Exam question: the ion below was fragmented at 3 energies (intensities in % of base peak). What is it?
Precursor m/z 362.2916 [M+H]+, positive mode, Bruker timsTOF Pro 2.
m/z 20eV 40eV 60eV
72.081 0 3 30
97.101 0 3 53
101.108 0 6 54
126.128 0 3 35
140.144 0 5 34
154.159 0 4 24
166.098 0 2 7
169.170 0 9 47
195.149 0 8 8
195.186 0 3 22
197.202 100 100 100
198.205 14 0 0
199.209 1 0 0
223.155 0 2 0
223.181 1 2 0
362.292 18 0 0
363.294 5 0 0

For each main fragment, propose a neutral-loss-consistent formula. 197.202 C12H25N2+; 195.186 C12H23N2+; 169.170 C10H21N2+; 154.159 C10H20N+; 140.144 C9H18N+; 126.128 C8H16N+; 101.108 C5H13N2+; 97.101 C7H13+. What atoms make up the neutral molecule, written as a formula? C20H35N5O. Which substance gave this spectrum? 4-(cyclohexylmethyl)-N-[1-(2-methylpropyl)-1H-pyrazol-4-yl]-1,4-diazepane-1-carboxamide. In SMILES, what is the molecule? CC(C)Cn1cc(NC(=O)N2CCCN(CC3CCCCC3)CC2)cn1.
